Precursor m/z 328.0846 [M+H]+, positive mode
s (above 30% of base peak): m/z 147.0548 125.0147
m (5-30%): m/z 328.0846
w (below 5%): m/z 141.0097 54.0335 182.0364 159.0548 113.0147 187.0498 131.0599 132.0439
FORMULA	C17H14ClN3O2
SMILES	O=C(Cn1cnc2ccccc2c1=O)NCc1ccc(Cl)cc1
INSTRUMENT	Orbitrap ID-X
COLLISION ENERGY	NCE 45
